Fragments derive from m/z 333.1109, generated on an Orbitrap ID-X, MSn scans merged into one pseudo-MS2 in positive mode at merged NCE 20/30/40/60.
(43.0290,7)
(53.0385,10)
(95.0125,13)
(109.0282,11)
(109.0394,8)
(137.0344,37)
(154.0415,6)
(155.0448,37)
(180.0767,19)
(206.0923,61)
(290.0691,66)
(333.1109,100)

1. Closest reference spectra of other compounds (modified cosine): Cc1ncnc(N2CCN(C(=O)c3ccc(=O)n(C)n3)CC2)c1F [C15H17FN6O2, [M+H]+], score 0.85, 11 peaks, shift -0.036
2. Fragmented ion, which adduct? [M+H]+
3. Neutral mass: 332.1040
4. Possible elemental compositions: C16H16F4O3 (+0.2 ppm), C16H17ClN4O2 (-1.1 ppm), C12H26FO3PS2 (-2.6 ppm), C13H17FN2O7 (+5.0 ppm); 42 CHNOPSFCl formulas within 5 ppm
5. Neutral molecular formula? C16H17ClN4O2
6. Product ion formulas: 290.0691 C14H13ClN3O2+, 206.0923 C10H12N3O2+, 180.0767 C8H10N3O2+, 137.0344 C6H5N2O2+, 53.0385 C4H5+
7. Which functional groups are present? amide; aniline nitrogen; benzene ring; piperazine; aryl chloride
8. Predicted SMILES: Cn1nc(C(=O)N2CCN(c3ccccc3Cl)CC2)ccc1=O
